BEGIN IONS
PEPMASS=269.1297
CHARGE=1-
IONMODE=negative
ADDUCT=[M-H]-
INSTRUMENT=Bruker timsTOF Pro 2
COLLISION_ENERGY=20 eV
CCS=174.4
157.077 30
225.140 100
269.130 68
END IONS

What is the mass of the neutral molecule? 270.1368
Give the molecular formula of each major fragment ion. 225.140 C15H17N2-, 157.077 C10H9N2-
Determine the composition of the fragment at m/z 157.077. C10H9N2-
Predicted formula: C16H18N2O2
Calc. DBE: 9
Q: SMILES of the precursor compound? Cc1cc(N2CC(C)C(C(=O)O)C2)nc2ccccc12
Structure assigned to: 4-methyl-1-(4-methylquinolin-2-yl)pyrrolidine-3-carboxylic acid
